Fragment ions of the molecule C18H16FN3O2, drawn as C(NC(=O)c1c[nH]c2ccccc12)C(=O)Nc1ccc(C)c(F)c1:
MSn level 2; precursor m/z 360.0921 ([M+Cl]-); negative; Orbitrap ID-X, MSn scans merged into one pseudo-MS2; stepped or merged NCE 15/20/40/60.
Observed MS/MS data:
207.057: 100% <C10H8FN2O2-> | 324.115: 54% <C18H15FN3O2-> | 116.051: 53% <C8H6N-> | 124.057: 43% <C7H7FN-> | 181.078: 41% <C9H10FN2O-> | 41.998: 25% <CNO->
